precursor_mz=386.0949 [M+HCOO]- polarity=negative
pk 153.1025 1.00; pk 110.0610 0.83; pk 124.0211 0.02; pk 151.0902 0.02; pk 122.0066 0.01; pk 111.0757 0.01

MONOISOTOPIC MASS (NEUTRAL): 341.0965. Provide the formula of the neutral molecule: C15H20ClN3O2S. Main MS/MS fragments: 153.1025 C8H13N2O-; 110.0610 C6H8NO-. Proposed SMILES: NC(=O)C12CCCC1CN(C(=O)NCCc1ccc(Cl)s1)C2. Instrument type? Bruker timsTOF Pro 2. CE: 60 eV. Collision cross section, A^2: 188.9.
